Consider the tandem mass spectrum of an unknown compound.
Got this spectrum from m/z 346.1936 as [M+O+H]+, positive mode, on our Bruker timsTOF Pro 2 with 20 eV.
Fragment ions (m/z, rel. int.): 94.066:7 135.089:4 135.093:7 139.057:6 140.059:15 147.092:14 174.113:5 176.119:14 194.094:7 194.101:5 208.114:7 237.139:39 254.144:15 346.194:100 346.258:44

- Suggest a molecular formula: C19H24FN3O
- Substructures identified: methoxy; secondary amine; tertiary amine; benzene ring; pyridine; piperidine; aryl fluoride
- SMILES: COc1ccc(F)cc1CNC1CCN(Cc2ccncc2)CC1
